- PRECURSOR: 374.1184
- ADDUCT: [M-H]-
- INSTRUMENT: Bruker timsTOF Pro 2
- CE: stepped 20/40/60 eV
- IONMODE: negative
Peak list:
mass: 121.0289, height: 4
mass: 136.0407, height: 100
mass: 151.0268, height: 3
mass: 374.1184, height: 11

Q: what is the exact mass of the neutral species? 375.1253. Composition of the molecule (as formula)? C18H21N3O4S. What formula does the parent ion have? C18H20N3O4S-. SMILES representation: CN1CCN(S(=O)(=O)Cc2ccc([N+](=O)[O-])cc2)C(c2ccccc2)C1.
